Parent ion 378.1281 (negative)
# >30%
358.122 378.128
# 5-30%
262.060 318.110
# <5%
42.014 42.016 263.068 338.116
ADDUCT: [M-H]-
FORMULA: C16H16F3N7O
PRECURSOR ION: C16H15F3N7O-
RDBE: 11
SMILES: C(Nc1cc(Nc2cnc(C#N)cn2)ncc1C(F)(F)F)C1CNCCO1
INSTRUMENT: Orbitrap ID-X
COLLISION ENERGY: NCE 20
